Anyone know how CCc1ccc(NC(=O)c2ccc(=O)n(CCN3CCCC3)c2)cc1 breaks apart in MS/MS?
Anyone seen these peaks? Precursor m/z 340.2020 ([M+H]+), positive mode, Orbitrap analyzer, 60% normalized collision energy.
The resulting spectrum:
high: 98.0959, 269.1286
mid: 69.0694, 121.0517, 134.0594, 138.0544, 146.0595, 226.0863
